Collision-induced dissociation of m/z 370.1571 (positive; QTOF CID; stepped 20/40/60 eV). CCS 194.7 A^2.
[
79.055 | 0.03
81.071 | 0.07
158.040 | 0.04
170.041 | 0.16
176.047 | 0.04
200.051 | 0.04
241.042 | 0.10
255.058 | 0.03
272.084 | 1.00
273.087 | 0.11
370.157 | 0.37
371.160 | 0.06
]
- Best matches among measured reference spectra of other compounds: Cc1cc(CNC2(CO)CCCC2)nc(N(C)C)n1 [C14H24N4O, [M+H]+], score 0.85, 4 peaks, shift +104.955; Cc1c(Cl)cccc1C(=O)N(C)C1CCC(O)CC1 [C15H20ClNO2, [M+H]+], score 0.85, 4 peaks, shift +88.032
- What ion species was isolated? [M+H]+
- What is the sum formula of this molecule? C20H20FN3O3
- What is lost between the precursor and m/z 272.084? C6H10O
- Which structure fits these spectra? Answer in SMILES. c1c(-c2ccc(F)cc2)nc2onc(C)c2c1C(=O)NC1CCC(O)CC1
